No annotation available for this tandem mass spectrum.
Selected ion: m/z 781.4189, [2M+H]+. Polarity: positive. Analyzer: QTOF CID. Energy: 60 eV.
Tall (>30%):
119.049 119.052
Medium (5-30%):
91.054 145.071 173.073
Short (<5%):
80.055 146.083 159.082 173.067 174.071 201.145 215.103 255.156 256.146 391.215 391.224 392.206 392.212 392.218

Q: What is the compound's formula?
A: C23H26N4O2
Q: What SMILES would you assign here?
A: Cc1cccc(C(=O)NC2CCN(C(=O)c3cc(C#N)cc(N(C)C)c3)CC2)c1
